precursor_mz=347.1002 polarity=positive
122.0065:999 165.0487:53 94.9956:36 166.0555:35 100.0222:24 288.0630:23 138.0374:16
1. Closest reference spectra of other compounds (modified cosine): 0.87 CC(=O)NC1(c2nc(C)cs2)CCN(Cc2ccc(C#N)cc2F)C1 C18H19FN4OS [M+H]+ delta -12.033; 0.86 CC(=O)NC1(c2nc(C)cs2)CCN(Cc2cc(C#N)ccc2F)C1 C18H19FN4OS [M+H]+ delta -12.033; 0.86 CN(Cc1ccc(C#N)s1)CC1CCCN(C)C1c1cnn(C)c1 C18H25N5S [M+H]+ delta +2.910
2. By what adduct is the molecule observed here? [M+H]+
3. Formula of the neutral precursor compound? C16H18N4OS2
4. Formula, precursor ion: C16H19N4OS2+
5. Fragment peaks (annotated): 165.0487 C8H9N2S+, 122.0065 C6H4NS+, 94.9956 C5H3S+
6. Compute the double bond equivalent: 10
7. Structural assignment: CC(=O)NC1(c2nc(C)cs2)CCN(Cc2ccc(C#N)s2)C1
8. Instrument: Bruker timsTOF Pro 2
9. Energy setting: 40 eV
10. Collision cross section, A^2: 184.4
